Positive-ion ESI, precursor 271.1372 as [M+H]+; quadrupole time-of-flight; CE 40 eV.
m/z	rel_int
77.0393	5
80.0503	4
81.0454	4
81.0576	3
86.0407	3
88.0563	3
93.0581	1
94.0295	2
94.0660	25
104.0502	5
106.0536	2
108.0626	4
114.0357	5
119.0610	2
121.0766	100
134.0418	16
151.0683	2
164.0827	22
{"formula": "C12H16F2N4O", "smiles": "O=C(NC1CCc2[nH]ncc2C1)N1CCC(F)(F)C1", "name": "3,3-difluoro-N-(4,5,6,7-tetrahydro-1H-indazol-5-yl)pyrrolidine-1-carboxamide"}
